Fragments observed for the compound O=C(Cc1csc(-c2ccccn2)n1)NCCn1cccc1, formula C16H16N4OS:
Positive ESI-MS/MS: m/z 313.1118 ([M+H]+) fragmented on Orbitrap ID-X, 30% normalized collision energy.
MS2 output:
111.091:38[C6H11N2+] 158.084:92 175.032:395[C9H7N2S+] 191.063:43 203.027:287[C10H7N2OS+] 246.070:297[C12H12N3OS+] 261.113:70 295.101:999[C16H15N4S+] 313.109:114
